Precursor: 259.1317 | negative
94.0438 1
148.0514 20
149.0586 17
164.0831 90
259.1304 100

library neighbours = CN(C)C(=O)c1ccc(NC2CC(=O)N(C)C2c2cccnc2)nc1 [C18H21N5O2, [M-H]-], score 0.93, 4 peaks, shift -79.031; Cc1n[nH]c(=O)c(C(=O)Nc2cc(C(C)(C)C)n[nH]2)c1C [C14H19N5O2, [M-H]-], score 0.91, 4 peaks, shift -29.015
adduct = [M-H]-
formula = C12H16N6O
smiles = n1ccnc(C(=O)Nc2cc(C(C)(C)C)n[nH]2)c1N
instrument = Bruker timsTOF Pro 2
collision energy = 20/40/60 eV combined
ccs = 165.5
